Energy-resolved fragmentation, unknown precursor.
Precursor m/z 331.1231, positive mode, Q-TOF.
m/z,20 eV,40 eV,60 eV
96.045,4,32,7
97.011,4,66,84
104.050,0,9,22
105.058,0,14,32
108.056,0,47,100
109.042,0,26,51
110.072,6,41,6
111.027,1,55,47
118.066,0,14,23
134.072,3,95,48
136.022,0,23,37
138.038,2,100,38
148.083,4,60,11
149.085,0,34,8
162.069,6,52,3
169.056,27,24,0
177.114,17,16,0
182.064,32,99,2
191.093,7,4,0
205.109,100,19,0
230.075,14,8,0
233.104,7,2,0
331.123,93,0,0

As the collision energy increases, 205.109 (C10H13N4O+) gives way to 108.056 (C5H6N3+) as the dominant ion.
What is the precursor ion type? [M+H]+. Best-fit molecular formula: C16H18N4O2S. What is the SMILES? Cn1cc(-c2cc(CN3CCOC(c4cccs4)C3)on2)cn1.
